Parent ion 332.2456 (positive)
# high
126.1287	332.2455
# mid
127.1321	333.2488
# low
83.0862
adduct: [M+H]+
formula: C18H29N5O
precursor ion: C18H30N5O+
fragments: 126.1287 C8H16N+
rdbe: 7
smiles: C(=O)(CCN1CCCC(CC)C1)N1CCN(c2ncccn2)CC1
instrument: Bruker timsTOF Pro 2
collision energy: 20/40/60 eV combined
ccs: 186.3
